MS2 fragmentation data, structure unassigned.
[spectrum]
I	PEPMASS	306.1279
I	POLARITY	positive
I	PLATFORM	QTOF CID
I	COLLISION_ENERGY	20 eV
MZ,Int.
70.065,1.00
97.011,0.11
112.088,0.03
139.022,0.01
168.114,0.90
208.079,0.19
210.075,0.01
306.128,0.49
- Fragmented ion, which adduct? [M+H]+
- Computed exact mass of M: 305.1198
- Best-matching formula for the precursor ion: C15H20N3O2S+
- Which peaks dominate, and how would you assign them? 208.079 C11H14NOS+; 168.114 C8H14N3O+; 70.065 C4H8N+
- formula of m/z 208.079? C11H14NOS+
- Precursor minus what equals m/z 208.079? C4H6N2O
- Are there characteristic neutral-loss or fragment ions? 70.065 = pyrrolinium (proline/pyrrolidine immonium)
- Deduce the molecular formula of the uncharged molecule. C15H19N3O2S
- Double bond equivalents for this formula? 8
- Groups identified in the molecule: amide, pyrrolidine, thiophene
- In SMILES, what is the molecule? CCc1nc(C2CCCN2C(=O)CCc2cccs2)no1
